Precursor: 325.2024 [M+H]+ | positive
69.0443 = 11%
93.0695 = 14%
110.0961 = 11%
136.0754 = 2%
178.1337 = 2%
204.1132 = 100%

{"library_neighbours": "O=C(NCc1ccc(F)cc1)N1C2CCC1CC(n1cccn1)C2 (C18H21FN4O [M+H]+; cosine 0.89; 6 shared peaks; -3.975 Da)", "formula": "C19H24N4O", "precursor_ion": "C19H25N4O+", "fragments": "204.1132 C11H14N3O+, 110.0961 C7H12N+, 93.0695 C7H9+, 69.0443 C3H5N2+", "smiles": "Cc1ccc(NC(=O)N2C3CCC2CC(n2cccn2)C3)cc1C", "instrument": "Orbitrap ID-X", "collision_energy": "NCE 30%"}
